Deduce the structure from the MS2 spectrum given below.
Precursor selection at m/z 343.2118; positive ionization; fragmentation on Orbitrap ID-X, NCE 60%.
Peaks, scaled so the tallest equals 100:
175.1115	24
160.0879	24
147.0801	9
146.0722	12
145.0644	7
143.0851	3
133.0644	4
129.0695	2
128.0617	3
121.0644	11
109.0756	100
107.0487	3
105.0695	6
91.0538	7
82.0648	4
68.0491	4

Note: [M+H]+ assumed; M = 343.2118 - 1.0073 = 342.2045 Da.
19 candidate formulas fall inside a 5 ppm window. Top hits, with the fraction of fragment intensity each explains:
C14H27ClN8 -0.6 ppm, 76%
C12H23FN10O +1.4 ppm, 100%
C19H26N4O2 -3.1 ppm, 100%
Coverage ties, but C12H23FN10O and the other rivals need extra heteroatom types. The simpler C19H26N4O2 is right (-3.1 ppm; RDBE 9).
Product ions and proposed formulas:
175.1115 C12H15O+, loss of C7H12N4O
147.0801 C10H11O+, loss of C9H16N4O
145.0644 C10H9O+, loss of C9H18N4O
121.0644 C8H9O+, loss of C11H18N4O
109.0756 C6H9N2+, loss of C13H18N2O2
105.0695 C8H9+, loss of C11H18N4O2
91.0538 C7H7+, loss of C12H20N4O2; benzyl/tropylium
Product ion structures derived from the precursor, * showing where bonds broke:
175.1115 *C1CCCc2c(cccc2OC)C1
109.0756 *CCc1cnn(C)c1
Confirmed: c12cccc(OC)c1CCCC(NC(=O)NCCc1cnn(C)c1)C2 (C19H26N4O2).
Spatial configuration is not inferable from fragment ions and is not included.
